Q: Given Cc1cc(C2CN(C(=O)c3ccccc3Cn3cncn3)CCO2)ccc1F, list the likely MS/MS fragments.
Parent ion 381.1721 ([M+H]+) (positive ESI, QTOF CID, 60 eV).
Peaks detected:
strong (>30%): 91.055 104.050 132.045 159.056
medium (5-30%): 77.039 103.055 105.034 105.071 115.055 116.051 119.050 123.061 134.059 160.076 186.067
weak (<5%): 89.039
Ion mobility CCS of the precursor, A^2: 193.8
